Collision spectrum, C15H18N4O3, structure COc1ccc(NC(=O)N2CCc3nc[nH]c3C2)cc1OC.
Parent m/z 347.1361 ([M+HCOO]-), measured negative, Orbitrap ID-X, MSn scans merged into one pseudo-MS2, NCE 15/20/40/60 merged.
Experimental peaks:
ProductMz,Height
301.1306,38
207.0774,3
122.0723,100
122.0249,2
107.0489,19
106.0411,3
93.0457,35
80.0379,15
44.9976,3
41.9983,3
